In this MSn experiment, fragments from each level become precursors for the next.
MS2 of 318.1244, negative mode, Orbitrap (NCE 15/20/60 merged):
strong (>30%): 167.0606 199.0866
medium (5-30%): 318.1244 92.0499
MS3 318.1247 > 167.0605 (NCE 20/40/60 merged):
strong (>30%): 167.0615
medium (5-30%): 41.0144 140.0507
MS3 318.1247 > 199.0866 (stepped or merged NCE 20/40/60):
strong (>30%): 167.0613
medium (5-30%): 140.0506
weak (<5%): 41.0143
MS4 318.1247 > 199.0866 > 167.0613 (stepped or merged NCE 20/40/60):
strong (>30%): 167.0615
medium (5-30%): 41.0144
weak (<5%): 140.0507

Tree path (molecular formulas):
C19H16N3O2- -(C8H9NO2)-> C11H7N2-
C19H16N3O2- -(C7H5NO)-> C12H11N2O- -(CH4O)-> C11H7N2-
- How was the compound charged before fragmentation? [M-H]-
- Proposed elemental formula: C19H17N3O2
- Give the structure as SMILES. COc1ccc2ccccc2c1C=NNC(=O)Nc1ccccc1
